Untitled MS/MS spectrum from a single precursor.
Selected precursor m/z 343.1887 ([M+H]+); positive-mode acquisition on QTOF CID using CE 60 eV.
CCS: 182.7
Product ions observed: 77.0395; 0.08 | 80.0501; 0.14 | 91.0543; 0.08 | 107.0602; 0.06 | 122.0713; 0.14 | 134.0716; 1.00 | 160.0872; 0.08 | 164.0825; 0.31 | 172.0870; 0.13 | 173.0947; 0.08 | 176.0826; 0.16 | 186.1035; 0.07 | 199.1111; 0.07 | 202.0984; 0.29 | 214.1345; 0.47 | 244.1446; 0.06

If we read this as [M+H]+, the neutral should be 343.1887 - 1.0073 = 342.1814 Da.
45 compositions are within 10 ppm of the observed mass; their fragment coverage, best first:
C17H22N6O2 +2.9 ppm, 98%
C14H23FN6O3 -0.4 ppm, 79%
C12H23ClN10 +5.4 ppm, 75%
C12H20F2N10 -7.7 ppm, 74%
C22H22N4 -8.8 ppm, 72%
Top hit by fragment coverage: C17H22N6O2 [+2.9 ppm, RDBE 10]
Fragment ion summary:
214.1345 C13H16N3+, loss of C4H7N3O2
202.0984 C11H12N3O+, loss of C6H11N3O
176.0826 C9H10N3O+, loss of C8H13N3O
164.0825 C8H10N3O+, loss of C9H13N3O
134.0716 C7H8N3+, loss of C10H15N3O2
Putative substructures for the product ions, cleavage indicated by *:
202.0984 *C1CCN(c2ncc3c(n2)CCOC3)C1*
176.0826 *CCN(*)c1ncc2c(n1)CCOC2
So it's Cn1c(C2C(C3CC3)CCN2c2ncc3c(n2)CCOC3)n[nH]c1=O, which fits C17H22N6O2.
